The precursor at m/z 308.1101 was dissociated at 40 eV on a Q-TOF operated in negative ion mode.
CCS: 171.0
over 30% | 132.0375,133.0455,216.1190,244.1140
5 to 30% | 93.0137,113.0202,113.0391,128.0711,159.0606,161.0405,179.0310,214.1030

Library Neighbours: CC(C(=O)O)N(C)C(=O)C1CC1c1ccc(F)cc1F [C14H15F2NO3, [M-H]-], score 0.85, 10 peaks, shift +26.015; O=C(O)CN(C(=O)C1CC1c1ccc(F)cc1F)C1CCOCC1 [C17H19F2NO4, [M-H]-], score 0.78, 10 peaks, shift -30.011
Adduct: [M-H]-
Formula: C16H17F2NO3
Fragments: 244.1140 C15H15FNO-, 216.1190 C14H15FN-, 214.1030 C14H13FN-, 179.0310 C10H5F2O-, 133.0455 C9H6F-, 132.0375 C9H5F-, 113.0202 C6H3F2-, 93.0137 C6H2F-
Smiles: O=C(O)C1CCCCN1C(=O)C1CC1c1ccc(F)cc1F
